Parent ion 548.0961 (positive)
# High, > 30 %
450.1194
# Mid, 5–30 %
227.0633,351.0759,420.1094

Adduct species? [M+H]+. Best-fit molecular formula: C23H20F2N5O5PS. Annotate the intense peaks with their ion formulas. 450.1194 C23H18F2N5OS+. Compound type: Benzene and substituted derivatives / Phenylpropanes. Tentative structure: CC(c1nc(-c2ccc(C#N)cc2)cs1)C(Cn1cncn1)(OCOP(=O)(O)O)c1ccc(F)cc1F. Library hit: Fosravuconazole. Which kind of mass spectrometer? Orbitrap ID-X. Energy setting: NCE 15.
